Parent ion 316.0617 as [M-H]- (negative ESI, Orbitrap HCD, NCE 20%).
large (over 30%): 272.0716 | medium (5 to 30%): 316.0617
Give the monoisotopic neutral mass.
317.0688
Elemental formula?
C19H11NO4
SMILES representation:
O=C(O)c1cc2ccccc2cc1N1C(=O)c2ccccc2C1=O
